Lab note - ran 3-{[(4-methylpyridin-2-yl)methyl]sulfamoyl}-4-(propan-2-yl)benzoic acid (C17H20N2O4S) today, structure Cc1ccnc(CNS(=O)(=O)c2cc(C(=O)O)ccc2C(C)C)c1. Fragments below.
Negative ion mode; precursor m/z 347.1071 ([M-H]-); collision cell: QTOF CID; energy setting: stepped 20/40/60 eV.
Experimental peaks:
dominant, 30-100%:
198.0590 303.1169 347.1062
intermediate, 5-30%:
227.0381
minor, 0-5%:
78.9725 119.0617 183.0474 185.0376
CCS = 185.8
